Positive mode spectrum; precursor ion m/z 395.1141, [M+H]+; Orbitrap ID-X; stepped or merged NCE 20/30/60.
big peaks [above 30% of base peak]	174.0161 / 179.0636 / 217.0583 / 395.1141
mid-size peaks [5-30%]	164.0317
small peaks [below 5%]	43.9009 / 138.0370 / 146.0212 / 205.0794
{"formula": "C18H17F3N4OS", "precursor_ion": "C18H18F3N4OS+", "fragments": "217.0583 C9H8F3N2O+, 179.0636 C9H11N2S+, 174.0161 C7H3F3NO+", "rdbe": "11", "smiles": "Cc1nn(CCNC(=O)c2ccc(C(F)(F)F)nc2)c(C)c1-c1ccsc1"}
